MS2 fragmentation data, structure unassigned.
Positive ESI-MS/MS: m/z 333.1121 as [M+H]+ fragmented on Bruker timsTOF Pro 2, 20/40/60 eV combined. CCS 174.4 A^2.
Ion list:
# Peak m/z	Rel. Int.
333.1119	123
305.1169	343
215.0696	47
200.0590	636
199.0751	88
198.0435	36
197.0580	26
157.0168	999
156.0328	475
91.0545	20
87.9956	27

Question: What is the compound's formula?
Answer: C16H17ClN4O2
Question: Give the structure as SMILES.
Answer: Cc1c(Cl)c(C(=O)N2CCNC(=O)C2c2ccccc2)nn1C
